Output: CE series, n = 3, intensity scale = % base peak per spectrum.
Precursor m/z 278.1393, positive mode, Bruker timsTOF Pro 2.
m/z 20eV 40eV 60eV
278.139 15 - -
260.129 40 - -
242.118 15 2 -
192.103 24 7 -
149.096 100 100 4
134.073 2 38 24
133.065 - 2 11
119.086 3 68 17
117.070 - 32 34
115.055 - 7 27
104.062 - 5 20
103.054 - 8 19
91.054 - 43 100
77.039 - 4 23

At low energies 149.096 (C10H13O+) dominates the spectrum; 91.054 (C7H7+) does so at high energies.
Adduct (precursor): [M+H]+. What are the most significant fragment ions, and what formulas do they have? 260.129 C15H18NO3+, 242.118 C15H16NO2+, 192.103 C11H14NO2+, 149.096 C10H13O+, 134.073 C9H10O+, 133.065 C9H9O+, 119.086 C9H11+, 117.070 C9H9+. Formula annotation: C15H19NO4. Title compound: 1-{[2-(2-methoxy-5-methylphenyl)ethyl]carbamoyl}cyclopropane-1-carboxylic acid. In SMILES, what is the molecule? COc1ccc(C)cc1CCNC(=O)C1(C(=O)O)CC1.
